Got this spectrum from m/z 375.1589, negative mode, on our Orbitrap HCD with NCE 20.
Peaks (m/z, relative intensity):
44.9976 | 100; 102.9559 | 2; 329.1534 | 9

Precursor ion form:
[M+Cl]-
Formulas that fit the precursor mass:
C19H24N4O2 (-1.3 ppm), C18H28O6 (+2.7 ppm), C12H21FN10O (+3.3 ppm), C16H30F2O3S (+3.3 ppm), C16H25FN4O3 (-4.6 ppm); 19 CHNOPSFCl formulas within 5 ppm
Formula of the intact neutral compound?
C19H24N4O2
